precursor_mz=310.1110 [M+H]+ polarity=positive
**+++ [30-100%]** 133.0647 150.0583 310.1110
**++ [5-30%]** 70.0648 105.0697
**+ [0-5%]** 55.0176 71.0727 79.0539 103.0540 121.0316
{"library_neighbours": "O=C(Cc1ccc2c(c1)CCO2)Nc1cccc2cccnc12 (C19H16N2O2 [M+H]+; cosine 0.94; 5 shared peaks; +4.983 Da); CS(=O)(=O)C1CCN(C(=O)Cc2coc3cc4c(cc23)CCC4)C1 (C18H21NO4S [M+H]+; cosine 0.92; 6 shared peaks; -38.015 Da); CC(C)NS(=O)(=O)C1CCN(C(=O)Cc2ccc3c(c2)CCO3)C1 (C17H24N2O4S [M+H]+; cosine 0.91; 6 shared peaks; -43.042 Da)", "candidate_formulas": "C15H19NO4S (+0.8 ppm), C7H19Cl2F2N7 (-3.2 ppm), C16H15N5S (-3.5 ppm), C17H21Cl2N (-4.5 ppm); 20 CHNOPSFCl formulas within 5 ppm", "formula": "C15H19NO4S", "diagnostic_ions": "70.0648 = pyrrolinium (proline/pyrrolidine immonium)", "groups": "amide; sulfone; benzene ring; pyrrolidine", "smiles": "CS(=O)(=O)C1CCN(C(=O)Cc2ccc3c(c2)CCO3)C1", "instrument": "Orbitrap ID-X", "collision_energy": "NCE 20/30/60 merged"}
